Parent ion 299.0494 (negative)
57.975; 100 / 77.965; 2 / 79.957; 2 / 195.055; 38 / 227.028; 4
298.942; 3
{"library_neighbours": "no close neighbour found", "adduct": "[M-H]-", "candidate_formulas": "C15H12N2O3S (-0.6 ppm), C12H16ClF3OS (+1.4 ppm), C10H13ClN6OS (+2.2 ppm), C8H12N8OS2 (-2.9 ppm); 32 CHNOPSFCl formulas within 5 ppm", "formula": "C15H12N2O3S", "smiles": "O=C(O)CCSc1nnc(-c2ccc3ccccc3c2)o1", "instrument": "Orbitrap ID-X", "collision_energy": "45% (normalized)"}
